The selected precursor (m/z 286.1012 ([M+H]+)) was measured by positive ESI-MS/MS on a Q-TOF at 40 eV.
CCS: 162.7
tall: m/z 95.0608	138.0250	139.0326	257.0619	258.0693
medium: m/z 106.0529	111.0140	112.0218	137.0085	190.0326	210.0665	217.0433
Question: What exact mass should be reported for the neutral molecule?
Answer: 285.0936
Question: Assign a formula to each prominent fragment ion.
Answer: 258.0693 C13H12N3OS+; 257.0619 C13H11N3OS+; 190.0326 C10H8NOS+
Question: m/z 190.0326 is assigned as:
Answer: C10H8NOS+
Question: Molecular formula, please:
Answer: C15H15N3OS
Question: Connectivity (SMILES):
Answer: CCOc1ccccc1-c1nc(-c2cnn(C)c2)cs1
